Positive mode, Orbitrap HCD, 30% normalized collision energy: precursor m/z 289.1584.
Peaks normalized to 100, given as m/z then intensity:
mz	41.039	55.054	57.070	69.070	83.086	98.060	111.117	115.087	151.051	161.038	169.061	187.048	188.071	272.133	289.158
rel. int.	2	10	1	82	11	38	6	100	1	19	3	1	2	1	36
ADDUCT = [M+H]+
FORMULA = C13H24N2O3S
SMILES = O=C1CC(CNS(=O)(=O)CCC2CCCCC2)CN1
